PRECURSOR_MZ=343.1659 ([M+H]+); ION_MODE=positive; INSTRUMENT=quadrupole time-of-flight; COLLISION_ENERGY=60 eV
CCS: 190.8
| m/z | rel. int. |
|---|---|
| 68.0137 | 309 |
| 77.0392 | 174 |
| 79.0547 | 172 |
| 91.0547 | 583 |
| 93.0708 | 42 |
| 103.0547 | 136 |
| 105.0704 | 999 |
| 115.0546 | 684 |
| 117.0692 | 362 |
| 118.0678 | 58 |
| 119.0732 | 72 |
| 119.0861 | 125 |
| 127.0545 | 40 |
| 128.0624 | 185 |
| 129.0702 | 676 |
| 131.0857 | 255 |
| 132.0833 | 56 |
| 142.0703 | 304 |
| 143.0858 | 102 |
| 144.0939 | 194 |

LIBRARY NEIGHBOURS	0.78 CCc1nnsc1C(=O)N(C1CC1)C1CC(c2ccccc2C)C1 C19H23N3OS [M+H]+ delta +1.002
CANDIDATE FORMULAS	C19H22N2O4 (+1.9 ppm), C14H23ClN6O2 (+4.4 ppm), C13H24F2N2O6 (-4.7 ppm), C15H28ClFO5 (-6.7 ppm); 56 CHNOPSFCl formulas within 10 ppm
FORMULA	C19H22N2O4
FRAGMENTS	129.0702 C10H9+; 115.0546 C9H7+; 105.0704 C8H9+
SMILES	CCOC(=O)c1cc(C(=O)N2CC(c3ccc(C)cc3)CC2C)on1
